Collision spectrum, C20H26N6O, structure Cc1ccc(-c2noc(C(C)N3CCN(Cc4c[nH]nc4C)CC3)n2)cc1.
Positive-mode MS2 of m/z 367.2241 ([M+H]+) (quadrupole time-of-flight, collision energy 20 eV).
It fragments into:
> 30 %: m/z 113.108 [C6H13N2+], 207.161 [C11H19N4+], 273.171 [C15H21N4O+]
5–30 %: m/z 95.061 [C5H7N2+], 367.224 [C20H27N6O+]
Ion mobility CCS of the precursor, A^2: 193.4
